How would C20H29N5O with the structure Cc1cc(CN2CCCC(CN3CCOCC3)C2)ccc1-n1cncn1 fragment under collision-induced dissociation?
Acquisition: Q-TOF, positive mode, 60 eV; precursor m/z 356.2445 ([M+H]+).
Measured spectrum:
strong (>30%): 118.066 [C8H8N+] 91.055 [C7H7+] 117.058 [C8H7N+]
medium (5-30%): 172.088 [C10H10N3+] 145.077 100.076 [C5H10NO+] 116.051 [C8H6N+]
weak (<5%): 92.052
